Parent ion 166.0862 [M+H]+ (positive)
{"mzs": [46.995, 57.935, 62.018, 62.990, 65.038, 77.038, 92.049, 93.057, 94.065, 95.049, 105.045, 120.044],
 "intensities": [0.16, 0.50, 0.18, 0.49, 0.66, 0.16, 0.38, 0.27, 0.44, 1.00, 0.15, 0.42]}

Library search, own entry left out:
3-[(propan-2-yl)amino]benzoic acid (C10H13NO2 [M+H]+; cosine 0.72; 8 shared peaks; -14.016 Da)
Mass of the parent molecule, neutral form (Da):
165.0790
Possible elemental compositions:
C9H11NO2 (-0.3 ppm), C4H12ClN5 (+4.8 ppm)
Write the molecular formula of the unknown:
C9H11NO2
Precursor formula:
C9H12NO2+
Is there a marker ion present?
77.038 = phenyl
Class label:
Benzoic acids and derivatives
Q: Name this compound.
benzocaine
In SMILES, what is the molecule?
c1cc(C(=O)OCC)ccc1N
Instrument:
Orbitrap ID-X
Which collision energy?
NCE 60%
